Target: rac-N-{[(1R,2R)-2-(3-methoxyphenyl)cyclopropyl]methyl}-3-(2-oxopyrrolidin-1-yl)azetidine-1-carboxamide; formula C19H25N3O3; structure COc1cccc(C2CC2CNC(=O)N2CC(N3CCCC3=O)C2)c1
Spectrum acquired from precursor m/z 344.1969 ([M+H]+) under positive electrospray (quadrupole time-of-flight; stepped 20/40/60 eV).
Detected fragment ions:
86.0603 | 11 <C4H8NO+>
91.0549 | 22 <C7H7+>
96.0814 | 7 <C6H10N+>
98.0608 | 7 <C5H8NO+>
105.0706 | 7 <C8H9+>
107.0497 | 9 <C7H7O+>
112.0764 | 8 <C6H10NO+>
121.0656 | 18 <C8H9O+>
124.0766 | 31 <C7H10NO+>
128.0623 | 8 <C10H8+>
129.0703 | 10 <C10H9+>
131.0498 | 12 <C9H7O+>
141.1031 | 31 <C7H13N2O+>
146.0732 | 23 <C8H8N3+>
161.0968 | 52 <C11H13O+>
167.0822 | 26 <C8H11N2O2+>
184.1090 | 19 <C8H14N3O2+>
344.1976 | 100 <C19H26N3O3+>
